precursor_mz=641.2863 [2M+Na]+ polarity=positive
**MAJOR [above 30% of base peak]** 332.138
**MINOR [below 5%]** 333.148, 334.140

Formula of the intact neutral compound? C18H19N3O2. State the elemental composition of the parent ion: C36H38N6NaO4+. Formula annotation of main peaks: 332.138 C18H19N3NaO2+. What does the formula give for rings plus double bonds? 11. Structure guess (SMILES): Cc1cc(CNC(=O)Cn2ncc3ccccc32)cc(C)c1O. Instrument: Bruker timsTOF Pro 2. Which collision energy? 40 eV. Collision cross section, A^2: 249.5.
